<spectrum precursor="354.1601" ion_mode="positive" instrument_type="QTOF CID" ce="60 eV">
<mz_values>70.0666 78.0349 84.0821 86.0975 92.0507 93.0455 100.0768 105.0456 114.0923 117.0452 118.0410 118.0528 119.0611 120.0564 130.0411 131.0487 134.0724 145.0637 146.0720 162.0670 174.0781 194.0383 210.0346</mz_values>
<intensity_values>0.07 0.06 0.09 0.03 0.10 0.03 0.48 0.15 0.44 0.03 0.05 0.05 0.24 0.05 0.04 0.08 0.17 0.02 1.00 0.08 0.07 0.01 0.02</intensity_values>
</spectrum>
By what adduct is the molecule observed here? [M+H]+
Chemical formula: C15H23N5O3S
Structure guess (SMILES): Cc1nn(C)c2ncc(S(=O)(=O)N(C)CCN3CCOCC3)cc12
